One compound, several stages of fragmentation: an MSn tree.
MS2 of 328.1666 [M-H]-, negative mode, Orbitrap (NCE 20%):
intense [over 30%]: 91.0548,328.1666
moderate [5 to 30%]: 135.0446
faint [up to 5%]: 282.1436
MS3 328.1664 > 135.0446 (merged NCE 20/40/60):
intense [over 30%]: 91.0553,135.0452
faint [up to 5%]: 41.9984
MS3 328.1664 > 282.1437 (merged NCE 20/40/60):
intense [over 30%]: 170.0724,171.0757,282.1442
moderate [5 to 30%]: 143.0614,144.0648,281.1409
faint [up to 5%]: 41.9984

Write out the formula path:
C18H22N3O3- -(C10H15N3O)-> C8H7O2-
So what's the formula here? C18H23N3O3. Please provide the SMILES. Cc1c(C(CC)NC(=O)Cc2cccc(C(=O)O)c2)c(C)nn1C.
